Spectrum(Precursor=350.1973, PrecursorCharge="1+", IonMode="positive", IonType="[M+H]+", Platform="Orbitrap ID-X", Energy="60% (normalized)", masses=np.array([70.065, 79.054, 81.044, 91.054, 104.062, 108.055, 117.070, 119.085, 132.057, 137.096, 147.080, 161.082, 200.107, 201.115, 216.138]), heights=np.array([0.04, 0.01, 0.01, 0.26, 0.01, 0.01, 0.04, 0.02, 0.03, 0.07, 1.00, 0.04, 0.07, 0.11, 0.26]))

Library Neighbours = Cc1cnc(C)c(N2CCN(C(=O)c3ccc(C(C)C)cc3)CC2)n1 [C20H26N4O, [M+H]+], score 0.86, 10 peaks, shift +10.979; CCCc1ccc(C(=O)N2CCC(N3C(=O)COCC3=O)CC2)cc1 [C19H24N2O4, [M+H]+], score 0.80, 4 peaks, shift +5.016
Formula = C20H23N5O
Fragments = 216.138 C14H18NO+; 147.080 C10H11O+; 91.054 C7H7+
Rdbe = 12
Smiles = CC(C)c1ccc(C(=O)N2CCN(c3cccc4nncn34)CC2)cc1
Name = 1-[4-(propan-2-yl)benzoyl]-4-{[1,2,4]triazolo[4,3-a]pyridin-5-yl}piperazine
